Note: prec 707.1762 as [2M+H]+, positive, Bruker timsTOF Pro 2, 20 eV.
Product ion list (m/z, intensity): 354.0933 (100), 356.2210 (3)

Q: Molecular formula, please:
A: C15H16FN3O4S
